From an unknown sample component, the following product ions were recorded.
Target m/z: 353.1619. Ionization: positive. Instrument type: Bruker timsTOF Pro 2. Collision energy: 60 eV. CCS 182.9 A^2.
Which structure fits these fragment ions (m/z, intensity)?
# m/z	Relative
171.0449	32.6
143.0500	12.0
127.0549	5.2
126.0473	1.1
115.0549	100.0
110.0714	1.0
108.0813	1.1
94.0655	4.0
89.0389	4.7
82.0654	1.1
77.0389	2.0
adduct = [M+H]+
neutral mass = 352.1535
precursor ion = C19H21N4O3+
fragments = 171.0449 C11H7O2+, 143.0500 C10H7O+, 127.0549 C10H7+, 115.0549 C9H7+, 94.0655 C6H8N+
diagnostic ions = 77.0389 = phenyl
formula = C19H20N4O3
rdbe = 12
groups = amide, methoxy, benzene ring, pyrrolidine, furan
smiles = COC1CN(C(=O)c2occc2-c2ccccc2)CC1c1cn(C)nn1
